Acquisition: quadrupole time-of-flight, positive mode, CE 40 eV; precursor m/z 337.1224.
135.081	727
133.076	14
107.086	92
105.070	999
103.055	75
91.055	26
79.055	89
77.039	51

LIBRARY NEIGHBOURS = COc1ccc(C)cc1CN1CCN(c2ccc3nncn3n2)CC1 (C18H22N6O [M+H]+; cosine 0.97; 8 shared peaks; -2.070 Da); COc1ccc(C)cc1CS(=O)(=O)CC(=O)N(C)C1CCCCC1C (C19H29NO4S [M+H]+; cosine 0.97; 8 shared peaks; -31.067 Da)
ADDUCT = [M+H]+
FORMULA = C16H20N2O4S
SMILES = COc1ccc(C)cc1CS(=O)C(C)C(=O)Nc1cc(C)no1
